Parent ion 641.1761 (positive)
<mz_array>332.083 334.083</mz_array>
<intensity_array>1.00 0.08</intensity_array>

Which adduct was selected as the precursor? [2M+Na]+
Suggest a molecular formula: C17H15N3OS
Fragment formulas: 332.083 C17H15N3NaOS+
Anyone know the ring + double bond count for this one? 12
Which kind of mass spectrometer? Bruker timsTOF Pro 2
CE: 20/40/60 eV combined
Collision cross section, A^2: 237.7
